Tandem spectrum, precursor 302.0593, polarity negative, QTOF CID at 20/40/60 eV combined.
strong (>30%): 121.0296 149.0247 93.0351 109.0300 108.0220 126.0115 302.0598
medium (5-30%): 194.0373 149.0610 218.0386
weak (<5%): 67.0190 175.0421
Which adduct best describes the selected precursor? [M-H]-. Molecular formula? C16H14ClNO3. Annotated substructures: amide, benzene ring, aryl chloride. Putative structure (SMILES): CC1Oc2ccccc2OC1C(=O)Nc1cccc(Cl)c1. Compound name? N-(3-chlorophenyl)-3-methyl-2,3-dihydro-1,4-benzodioxine-2-carboxamide.
